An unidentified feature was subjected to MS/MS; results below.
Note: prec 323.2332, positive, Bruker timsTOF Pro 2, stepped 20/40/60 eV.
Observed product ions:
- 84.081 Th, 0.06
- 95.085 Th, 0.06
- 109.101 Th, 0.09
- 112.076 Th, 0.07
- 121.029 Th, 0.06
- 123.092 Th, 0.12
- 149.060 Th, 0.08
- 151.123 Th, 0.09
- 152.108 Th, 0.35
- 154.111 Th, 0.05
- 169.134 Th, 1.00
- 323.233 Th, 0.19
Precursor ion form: [M+H]+. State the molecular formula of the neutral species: C18H30N2O3. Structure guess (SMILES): CCC1CC(Cc2nc(C3CCOC3C(C)(C)C)no2)CCO1.
